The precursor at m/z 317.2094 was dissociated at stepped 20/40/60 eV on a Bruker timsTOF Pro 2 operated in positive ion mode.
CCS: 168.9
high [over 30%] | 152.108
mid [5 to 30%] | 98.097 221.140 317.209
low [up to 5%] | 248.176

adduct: [M+H]+
neutral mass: 316.2012
precursor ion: C16H25N6O+
fragments: 248.176 C14H22N3O+; 221.140 C11H17N4O+; 152.108 C9H14NO+; 98.097 C6H12N+
formula: C16H24N6O
rdbe: 8
groups: amide; piperidine; pyrazole
smiles: Cc1cc(C)n(CC2CCCCN2C(=O)CCn2ccnn2)n1
